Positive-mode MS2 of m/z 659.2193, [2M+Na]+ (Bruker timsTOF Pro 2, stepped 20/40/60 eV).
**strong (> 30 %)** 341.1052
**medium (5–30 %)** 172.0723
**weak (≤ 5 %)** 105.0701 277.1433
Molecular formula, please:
C15H18N4O2S
Report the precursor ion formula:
C30H36N8NaO4S2+
Proposed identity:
N-[4-cyano-1-(propan-2-yl)-1H-pyrazol-3-yl]-1-(3-methylphenyl)methanesulfonamide
What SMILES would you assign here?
Cc1cccc(CS(=O)(=O)Nc2nn(C(C)C)cc2C#N)c1
